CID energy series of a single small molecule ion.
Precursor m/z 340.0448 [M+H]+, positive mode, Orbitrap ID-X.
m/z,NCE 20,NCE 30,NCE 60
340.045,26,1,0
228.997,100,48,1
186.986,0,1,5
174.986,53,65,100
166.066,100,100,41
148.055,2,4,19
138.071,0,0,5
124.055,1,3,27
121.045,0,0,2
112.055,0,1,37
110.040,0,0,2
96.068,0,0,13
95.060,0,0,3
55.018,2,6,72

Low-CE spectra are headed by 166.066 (C9H9FNO+); high-CE spectra are headed by 174.986 (C5H8BrN2+).
Annotated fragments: 228.997 C8H10BrN2O+; 174.986 C5H8BrN2+; 166.066 C9H9FNO+; 148.055 C9H7FN+; 124.055 C7H7FN+; 112.055 C6H7FN+; 96.068 C5H8N2+; 55.018 C3H3O+
What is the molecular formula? C14H15BrFN3O
Can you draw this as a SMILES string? Cc1nn(CCC(=O)Nc2ccc(F)cc2)c(C)c1Br
